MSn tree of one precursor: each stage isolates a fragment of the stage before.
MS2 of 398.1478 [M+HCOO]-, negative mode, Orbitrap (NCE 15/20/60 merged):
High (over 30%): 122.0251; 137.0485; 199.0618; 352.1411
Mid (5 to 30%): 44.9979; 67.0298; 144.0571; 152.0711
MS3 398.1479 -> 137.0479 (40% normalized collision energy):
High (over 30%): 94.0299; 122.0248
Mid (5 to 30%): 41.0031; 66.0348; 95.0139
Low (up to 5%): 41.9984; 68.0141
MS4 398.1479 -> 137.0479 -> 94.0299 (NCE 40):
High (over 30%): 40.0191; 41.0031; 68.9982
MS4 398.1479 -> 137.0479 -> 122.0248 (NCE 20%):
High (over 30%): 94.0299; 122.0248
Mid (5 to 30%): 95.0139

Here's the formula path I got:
C19H20N5O5- -(C12H13N4O3)-> C7H7NO2- -(C2H3O)-> C5H4NO-
C19H20N5O5- -(C12H13N4O3)-> C7H7NO2- -(CH3)-> C6H4NO2-
FORMULA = C18H19N5O3
SMILES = COc1ccc(OC)c(NC(=O)NCc2cccnc2-n2ccnc2)c1
